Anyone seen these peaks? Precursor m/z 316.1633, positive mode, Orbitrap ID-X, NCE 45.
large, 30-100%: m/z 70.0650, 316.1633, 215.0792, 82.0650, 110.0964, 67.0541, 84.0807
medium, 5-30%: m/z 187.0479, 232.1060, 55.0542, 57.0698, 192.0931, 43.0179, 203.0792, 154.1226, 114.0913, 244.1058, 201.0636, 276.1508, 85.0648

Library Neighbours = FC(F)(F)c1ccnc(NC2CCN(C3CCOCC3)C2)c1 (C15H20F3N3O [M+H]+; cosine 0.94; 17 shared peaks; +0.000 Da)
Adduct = [M+H]+
Candidate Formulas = C15H20F3N3O (+0.6 ppm), C17H24ClF2N (-1.6 ppm), C12H21F4N3O2 (-3.1 ppm), C18H19F2N3 (+4.2 ppm), C13H25F3NO2P (-4.7 ppm); 16 CHNOPSFCl formulas within 5 ppm
Formula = C15H20F3N3O
Rdbe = 6
Smiles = FC(F)(F)c1cccnc1NC1CCN(C2CCOCC2)C1
